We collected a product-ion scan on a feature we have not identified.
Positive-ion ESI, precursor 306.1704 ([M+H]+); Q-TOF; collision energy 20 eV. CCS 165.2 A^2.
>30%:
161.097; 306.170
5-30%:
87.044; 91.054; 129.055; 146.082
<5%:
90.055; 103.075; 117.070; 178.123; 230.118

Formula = C17H23NO4
Smiles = O=C(CC1OCCCO1)NC(c1ccccc1)C1CCCO1
